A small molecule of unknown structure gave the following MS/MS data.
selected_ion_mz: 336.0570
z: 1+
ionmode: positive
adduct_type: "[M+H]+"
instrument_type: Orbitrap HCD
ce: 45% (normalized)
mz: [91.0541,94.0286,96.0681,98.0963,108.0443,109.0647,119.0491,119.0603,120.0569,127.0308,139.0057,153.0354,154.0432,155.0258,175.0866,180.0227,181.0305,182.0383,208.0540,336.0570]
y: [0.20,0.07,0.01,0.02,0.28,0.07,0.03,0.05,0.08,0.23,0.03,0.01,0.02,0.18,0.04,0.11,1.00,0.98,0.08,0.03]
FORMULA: C15H14ClN3O2S
SMILES: Cn1c(SCCOc2ccc(Cl)cc2)nnc1-c1ccco1
